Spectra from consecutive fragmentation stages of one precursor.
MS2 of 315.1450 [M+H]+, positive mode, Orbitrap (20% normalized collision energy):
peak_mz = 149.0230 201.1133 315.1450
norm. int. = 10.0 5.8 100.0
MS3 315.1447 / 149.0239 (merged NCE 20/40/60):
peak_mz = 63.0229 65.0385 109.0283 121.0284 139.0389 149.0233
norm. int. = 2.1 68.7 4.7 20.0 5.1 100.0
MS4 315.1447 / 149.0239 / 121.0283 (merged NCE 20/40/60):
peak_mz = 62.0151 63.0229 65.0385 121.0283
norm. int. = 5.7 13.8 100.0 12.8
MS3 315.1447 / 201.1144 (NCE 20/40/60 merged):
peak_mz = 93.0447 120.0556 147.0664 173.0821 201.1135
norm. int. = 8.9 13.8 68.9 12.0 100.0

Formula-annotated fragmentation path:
C16H19N4O3+, minus C8H14N4 gives C8H5O3+, minus CO gives C7H5O2+
formula	C16H18N4O3
smiles	CC(C)c1nnc2n1CCN(C(=O)c1ccc3c(c1)OCO3)C2
name	7-(2H-1,3-BENZODIOXOLE-5-CARBONYL)-3-(PROPAN-2-YL)-5H,6H,7H,8H-[1,2,4]TRIAZOLO[4,3-A]PYRAZINE
